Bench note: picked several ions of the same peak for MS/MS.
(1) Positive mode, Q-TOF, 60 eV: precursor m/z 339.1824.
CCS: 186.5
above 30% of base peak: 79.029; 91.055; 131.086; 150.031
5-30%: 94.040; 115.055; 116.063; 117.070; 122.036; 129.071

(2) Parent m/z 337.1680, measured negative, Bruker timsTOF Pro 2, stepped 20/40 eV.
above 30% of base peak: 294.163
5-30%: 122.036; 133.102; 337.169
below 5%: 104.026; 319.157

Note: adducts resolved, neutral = 338.1751 from 339.1824 as [M+H]+; 338.1753 from 337.1680 as [M-H]-.
formula: C19H22N4O2
fragments: from the [M+H]+ precursor, 150.031 C6H4N3O2+, 131.086 C10H11+, 129.071 C10H9+, 91.055 C7H7+, 79.029 C4H3N2+
smiles: CC(C)c1ccc2c(c1)C(NC(=O)c1nccnc1C(N)=O)CCC2
